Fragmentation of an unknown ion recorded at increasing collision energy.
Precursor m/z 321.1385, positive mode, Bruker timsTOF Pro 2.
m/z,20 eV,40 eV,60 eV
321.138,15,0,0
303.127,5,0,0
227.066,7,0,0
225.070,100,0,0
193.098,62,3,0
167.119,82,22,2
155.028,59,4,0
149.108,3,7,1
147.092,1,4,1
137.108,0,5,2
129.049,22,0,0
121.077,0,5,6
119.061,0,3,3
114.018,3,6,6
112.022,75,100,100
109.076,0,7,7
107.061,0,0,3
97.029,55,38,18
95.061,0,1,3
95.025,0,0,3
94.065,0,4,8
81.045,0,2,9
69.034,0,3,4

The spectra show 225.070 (C10H13N2O2S+) as the strongest signal at low energy, with 112.022 (C5H6NS+) taking its place at high energy.
adduct: [M+H]+
fragments: 225.070 C10H13N2O2S+, 193.098 C10H13N2O2+, 167.119 C9H15N2O+, 155.028 C6H7N2OS+, 129.049 C5H9N2S+, 112.022 C5H6NS+, 97.029 C5H5O2+
formula: C15H20N4O2S
smiles: CCn1cc(C2OCCC2C(=O)NC(C)c2nccs2)cn1
